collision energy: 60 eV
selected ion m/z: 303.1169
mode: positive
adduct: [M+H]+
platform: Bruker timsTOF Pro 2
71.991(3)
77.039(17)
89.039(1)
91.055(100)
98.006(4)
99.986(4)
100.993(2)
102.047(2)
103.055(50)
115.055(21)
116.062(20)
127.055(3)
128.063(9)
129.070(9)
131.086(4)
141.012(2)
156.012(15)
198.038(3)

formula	C16H18N2O2S
smiles	COCc1nc(C(=O)NCC2(c3ccccc3)CC2)cs1
name	2-(methoxymethyl)-N-[(1-phenylcyclopropyl)methyl]-1,3-thiazole-4-carboxamide
